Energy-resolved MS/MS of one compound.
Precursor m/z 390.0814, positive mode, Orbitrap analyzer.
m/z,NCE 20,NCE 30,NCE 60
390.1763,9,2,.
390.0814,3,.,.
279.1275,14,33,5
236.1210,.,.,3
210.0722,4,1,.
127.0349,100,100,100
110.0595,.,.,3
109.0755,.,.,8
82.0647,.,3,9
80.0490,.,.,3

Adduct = [M+H]+
Fragments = 127.0349 C7H5F2+
Formula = C19H14ClF2N3O2
Smiles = c1cc(CN2CC(c3nc(-c4ccccc4Cl)no3)CC2=O)c(F)cc1F
